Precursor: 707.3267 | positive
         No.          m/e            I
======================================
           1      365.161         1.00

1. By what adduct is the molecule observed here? [2M+Na]+
2. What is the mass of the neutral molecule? 342.1692
3. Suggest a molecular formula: C18H22N4O3
4. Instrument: Bruker timsTOF Pro 2
5. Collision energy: 40 eV
6. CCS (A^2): 258.3
